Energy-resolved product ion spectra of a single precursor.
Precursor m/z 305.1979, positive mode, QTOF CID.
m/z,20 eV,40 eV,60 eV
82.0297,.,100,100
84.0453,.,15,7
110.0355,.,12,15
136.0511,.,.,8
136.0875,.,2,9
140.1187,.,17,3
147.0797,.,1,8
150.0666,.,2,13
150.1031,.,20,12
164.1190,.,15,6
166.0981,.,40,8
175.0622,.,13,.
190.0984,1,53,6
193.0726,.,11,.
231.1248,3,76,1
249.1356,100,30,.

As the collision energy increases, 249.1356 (C12H17N4O2+) gives way to 82.0297 (C4H4NO+) as the dominant ion.
{"adduct": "[M+H]+", "formula": "C16H24N4O2", "smiles": "Cc1cc(C(=O)Nc2cc(C(C)(C)C)nn2C(C)(C)C)on1"}
